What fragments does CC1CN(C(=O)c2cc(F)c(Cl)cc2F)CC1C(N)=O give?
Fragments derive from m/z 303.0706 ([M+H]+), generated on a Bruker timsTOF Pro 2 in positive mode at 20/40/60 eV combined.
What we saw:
mz,intensity,formula
96.9848,56,
112.0127,30,C6H2F2+
138.0556,26,C7H8NO2+
146.9816,295,C6H2ClF2+
174.9771,999,C7H2ClF2O+
258.0495,24,C12H11ClF2NO+
286.0445,285,C13H11ClF2NO2+
303.0711,133,C13H14ClF2N2O2+
